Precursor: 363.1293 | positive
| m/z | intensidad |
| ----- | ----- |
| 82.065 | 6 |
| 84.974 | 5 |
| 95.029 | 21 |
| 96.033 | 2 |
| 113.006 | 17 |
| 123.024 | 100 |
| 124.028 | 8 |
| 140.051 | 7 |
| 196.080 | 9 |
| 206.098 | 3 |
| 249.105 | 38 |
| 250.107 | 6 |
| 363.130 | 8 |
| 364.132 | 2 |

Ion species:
[M+H]+
Neutral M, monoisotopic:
362.1213
Assigned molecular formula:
C17H19FN4O2S
Translate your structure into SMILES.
CCc1nnsc1C(=O)N1CCC(NC(=O)c2ccc(F)cc2)CC1
Which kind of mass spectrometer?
Bruker timsTOF Pro 2
Energy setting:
20/40/60 eV combined
CCS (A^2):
185.5
